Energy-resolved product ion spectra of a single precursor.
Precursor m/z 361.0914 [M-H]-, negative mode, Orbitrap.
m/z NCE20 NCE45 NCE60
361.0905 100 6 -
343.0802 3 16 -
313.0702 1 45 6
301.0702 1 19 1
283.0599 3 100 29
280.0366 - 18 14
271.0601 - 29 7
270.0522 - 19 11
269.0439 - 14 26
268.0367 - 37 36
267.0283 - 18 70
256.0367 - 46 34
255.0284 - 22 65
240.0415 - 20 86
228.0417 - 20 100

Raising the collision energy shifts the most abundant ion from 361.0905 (C18H17O8-) to 228.0417 (C13H8O4-).
Question: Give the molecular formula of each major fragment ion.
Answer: 343.0802 C18H15O7-, 313.0702 C17H13O6-, 301.0702 C16H13O6-, 283.0599 C16H11O5-, 280.0366 C16H8O5-, 271.0601 C15H11O5-, 270.0522 C15H10O5-, 269.0439 C15H9O5-
Question: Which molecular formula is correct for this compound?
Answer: C18H18O8
Question: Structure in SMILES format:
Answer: COc1cc(O)c(C(CO)C(O)CO)c2oc3cccc(O)c3c(=O)c12
Question: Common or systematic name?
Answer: Secosterigmatocystin
Question: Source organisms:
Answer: Bipolaris sorokiniana, Aspergillus nidulans
